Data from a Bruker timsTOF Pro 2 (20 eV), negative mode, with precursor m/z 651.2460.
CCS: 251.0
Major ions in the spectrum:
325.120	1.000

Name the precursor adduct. [2M-H]-
Molecular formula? C18H18N2O4
Key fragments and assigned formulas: 325.120 C18H17N2O4-
